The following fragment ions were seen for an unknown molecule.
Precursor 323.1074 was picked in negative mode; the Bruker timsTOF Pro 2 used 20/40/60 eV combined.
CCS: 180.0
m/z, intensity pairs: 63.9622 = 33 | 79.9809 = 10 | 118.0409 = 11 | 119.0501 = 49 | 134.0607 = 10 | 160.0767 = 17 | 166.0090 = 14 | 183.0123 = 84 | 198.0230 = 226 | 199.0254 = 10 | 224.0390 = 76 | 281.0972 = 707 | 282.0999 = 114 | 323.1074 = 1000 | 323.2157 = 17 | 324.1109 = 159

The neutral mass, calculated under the [M-H]- assumption, is 323.1074 + 1.0073 = 324.1147 Da.
Candidate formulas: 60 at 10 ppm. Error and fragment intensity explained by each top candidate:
C13H14F2N6O2 +0.1 ppm, 78%
C15H20N2O4S +0.9 ppm, 82%
C8H15ClF2N10 +2.8 ppm, 78%
C10H21ClN6O2S +3.6 ppm, 79%
C9H21N6O3PS +4.1 ppm, 81%
Best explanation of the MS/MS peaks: C15H20N2O4S (+0.9 ppm, RDBE 7).
Here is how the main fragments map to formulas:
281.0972 C13H17N2O3S-, loss of ketene (C2H2O)
224.0390 C10H10NO3S-, loss of C5H9NO
198.0230 C8H8NO3S-, loss of C7H11NO
183.0123 C8H7O3S-, loss of C7H12N2O
119.0501 C8H7O-, loss of C7H12N2O3S
63.9622 O2S-, loss of C15H19N2O2
Pieces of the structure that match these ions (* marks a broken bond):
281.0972 *N1CCC(NS(=O)(=O)c2ccc3c(c2)CCO3)CC1
198.0230 *NS(=O)(=O)c1ccc2c(c1)CCO2
183.0123 *S(=O)(=O)c1ccc2c(c1)CCO2
119.0501 *c1ccc2c(c1)CCO2
Identified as CC(=O)N1CCC(NS(=O)(=O)c2ccc3c(c2)CCO3)CC1 (molecular formula C15H20N2O4S).
